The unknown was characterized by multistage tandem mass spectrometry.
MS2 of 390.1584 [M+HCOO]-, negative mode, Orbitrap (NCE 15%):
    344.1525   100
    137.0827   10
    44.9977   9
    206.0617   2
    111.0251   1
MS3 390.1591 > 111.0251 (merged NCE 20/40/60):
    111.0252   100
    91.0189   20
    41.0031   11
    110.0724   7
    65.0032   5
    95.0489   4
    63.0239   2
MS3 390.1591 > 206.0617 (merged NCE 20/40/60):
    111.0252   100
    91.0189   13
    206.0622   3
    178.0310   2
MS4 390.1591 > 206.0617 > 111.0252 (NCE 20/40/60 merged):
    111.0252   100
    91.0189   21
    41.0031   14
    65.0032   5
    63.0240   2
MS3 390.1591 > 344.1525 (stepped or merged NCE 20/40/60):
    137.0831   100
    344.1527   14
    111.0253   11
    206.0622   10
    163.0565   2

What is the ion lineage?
C18H21FN5O4- -(C12H17N5O3)-> C6H4FO-
C18H21FN5O4- -(CH2O2)-> C17H19FN5O2-
Formula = C17H20FN5O2
Smiles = Cc1nc2n(n1)CCN(C(=O)NC1CCCOc3cc(F)ccc31)C2
